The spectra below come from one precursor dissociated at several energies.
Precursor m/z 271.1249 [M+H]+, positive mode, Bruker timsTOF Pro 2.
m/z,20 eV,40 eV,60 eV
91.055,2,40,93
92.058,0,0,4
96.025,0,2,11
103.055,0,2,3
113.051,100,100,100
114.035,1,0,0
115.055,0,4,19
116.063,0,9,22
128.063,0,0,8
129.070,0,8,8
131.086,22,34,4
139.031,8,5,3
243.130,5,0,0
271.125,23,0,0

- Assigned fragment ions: 131.086 C10H11+; 116.063 C9H8+; 115.055 C9H7+; 113.051 C5H6FN2+; 96.025 C5H3FN+; 91.055 C7H7+
- Neutral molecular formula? C16H15FN2O
- Suggested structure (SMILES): O=C(Nc1ccncc1F)C(c1ccccc1)C1CC1
